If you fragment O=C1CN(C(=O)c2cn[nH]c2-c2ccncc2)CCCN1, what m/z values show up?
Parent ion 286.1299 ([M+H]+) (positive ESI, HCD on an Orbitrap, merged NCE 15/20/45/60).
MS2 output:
strong (>30%): 286.1296 [C14H16N5O2+] 172.0505 [C9H6N3O+]
medium (5-30%): 116.0492 44.0493 [C2H6N+]
weak (<5%): 89.0382 144.0442 105.0444
